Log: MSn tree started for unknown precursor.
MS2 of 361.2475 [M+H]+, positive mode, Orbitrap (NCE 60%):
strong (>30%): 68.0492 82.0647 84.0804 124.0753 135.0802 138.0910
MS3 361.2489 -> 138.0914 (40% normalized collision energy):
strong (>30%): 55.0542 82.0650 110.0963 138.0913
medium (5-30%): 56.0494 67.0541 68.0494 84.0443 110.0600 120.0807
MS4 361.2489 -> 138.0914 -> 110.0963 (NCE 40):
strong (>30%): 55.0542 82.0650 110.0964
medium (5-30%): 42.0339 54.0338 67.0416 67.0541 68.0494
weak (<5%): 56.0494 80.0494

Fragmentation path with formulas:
C21H33N2O3+ -(C13H21NO2)-> C8H12NO+ -(CO)-> C7H12N+
Empirical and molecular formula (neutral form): C21H32N2O3. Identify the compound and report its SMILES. Cc1cc(C)cc(OCC(=O)N2CCCCC2CCN2CCOCC2)c1.
